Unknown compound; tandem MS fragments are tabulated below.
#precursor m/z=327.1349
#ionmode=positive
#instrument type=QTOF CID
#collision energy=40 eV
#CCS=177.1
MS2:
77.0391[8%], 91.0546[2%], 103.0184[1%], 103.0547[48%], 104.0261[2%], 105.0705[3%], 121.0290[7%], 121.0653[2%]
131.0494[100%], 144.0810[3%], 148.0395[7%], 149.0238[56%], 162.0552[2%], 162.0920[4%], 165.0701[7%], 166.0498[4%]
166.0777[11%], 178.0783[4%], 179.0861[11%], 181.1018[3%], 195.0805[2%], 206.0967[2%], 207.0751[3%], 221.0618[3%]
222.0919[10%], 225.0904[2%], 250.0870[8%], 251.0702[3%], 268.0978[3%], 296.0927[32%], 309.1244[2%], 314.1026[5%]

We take [M+H]+, so the intact neutral weighs 327.1349 - 1.0073 = 326.1276 Da.
With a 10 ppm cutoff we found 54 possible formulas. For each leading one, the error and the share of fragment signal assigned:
C11H18N8O2S +0.9 ppm, 94%
C18H18N2O4 +3.0 ppm, 96%
C13H19ClN6O2 +5.6 ppm, 88%
C12H19N6O3P +6.1 ppm, 96%
Fragment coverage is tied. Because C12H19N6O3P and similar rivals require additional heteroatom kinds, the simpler C18H18N2O4 is chosen (+3.0 ppm; RDBE 11).
My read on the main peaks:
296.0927 C17H14NO4+, loss of methylamine (CH5N)
222.0919 C15H12NO+, loss of C3H7NO3
149.0238 C8H5O3+, loss of C10H14N2O
131.0494 C9H7O+, loss of C9H12N2O3
103.0547 C8H7+, loss of C10H12N2O4
Interpreted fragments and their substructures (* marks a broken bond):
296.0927 *C(=O)c1cccc(CCNC(=O)c2ccc(C(=O)O)cc2)c1
222.0919 *c1ccc(C(=O)NCCc2cccc(*)c2)cc1
149.0238 *C(=O)c1ccc(C(=O)O)cc1
131.0494 *CCc1cccc(C(*)=O)c1
Solution: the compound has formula C18H18N2O4 and SMILES CNC(=O)c1cccc(CCNC(=O)c2ccc(C(=O)O)cc2)c1.
